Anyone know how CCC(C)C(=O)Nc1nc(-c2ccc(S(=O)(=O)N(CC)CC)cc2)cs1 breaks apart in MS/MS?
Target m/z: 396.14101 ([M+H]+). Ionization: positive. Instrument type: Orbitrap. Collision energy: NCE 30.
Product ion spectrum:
big peaks (>30%) | 312.08392
mid-size peaks (5-30%) | 57.06962
small peaks (<5%) | 176.04069, 396.14175
